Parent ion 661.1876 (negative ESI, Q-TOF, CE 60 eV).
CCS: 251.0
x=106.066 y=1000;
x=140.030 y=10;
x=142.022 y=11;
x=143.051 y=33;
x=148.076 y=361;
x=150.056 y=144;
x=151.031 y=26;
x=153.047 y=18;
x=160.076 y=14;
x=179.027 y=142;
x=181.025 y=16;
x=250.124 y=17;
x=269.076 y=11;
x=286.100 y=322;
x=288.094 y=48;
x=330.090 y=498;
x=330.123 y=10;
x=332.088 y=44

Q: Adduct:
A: [2M-H]-
Q: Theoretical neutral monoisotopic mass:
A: 331.0975
Q: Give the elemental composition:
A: C18H18ClNO3
Q: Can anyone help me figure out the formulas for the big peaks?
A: 330.090 C18H17ClNO3-, 286.100 C17H17ClNO-, 179.027 C10H8ClO-, 150.056 C8H8NO2-, 148.076 C9H10NO-, 143.051 C10H7O-, 106.066 C7H8N-
Q: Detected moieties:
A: carboxylic acid, amide, benzene ring, aryl chloride
Q: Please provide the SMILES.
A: Cc1ccc(CCC(=O)Nc2cc(C(=O)O)ccc2C)cc1Cl
